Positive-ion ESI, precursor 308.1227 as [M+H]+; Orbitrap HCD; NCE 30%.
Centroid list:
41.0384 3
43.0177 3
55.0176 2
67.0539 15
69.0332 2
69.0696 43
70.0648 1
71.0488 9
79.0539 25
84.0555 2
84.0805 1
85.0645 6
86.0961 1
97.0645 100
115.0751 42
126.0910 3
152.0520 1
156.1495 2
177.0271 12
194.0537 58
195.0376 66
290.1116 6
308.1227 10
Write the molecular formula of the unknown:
C12H16F3N3O3
Identify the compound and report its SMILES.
Cc1c(C(=O)NC2(CCO)CCOC2)n[nH]c1C(F)(F)F
